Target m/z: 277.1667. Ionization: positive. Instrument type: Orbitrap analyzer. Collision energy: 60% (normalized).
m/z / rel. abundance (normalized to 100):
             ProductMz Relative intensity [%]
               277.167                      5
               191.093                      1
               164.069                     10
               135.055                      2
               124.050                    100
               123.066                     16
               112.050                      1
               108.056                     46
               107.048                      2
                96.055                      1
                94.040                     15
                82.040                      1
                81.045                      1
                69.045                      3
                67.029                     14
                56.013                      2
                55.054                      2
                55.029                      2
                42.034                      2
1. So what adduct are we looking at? [M+H]+
2. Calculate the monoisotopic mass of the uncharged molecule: 276.1586
3. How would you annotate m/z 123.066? C5H7N4+
4. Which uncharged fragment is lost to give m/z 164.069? C7H13O
5. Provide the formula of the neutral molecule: C14H20N4O2
6. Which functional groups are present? imidazole
7. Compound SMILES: O1CCC(Cc2nc(-c3cncn3C)no2)CC1CC
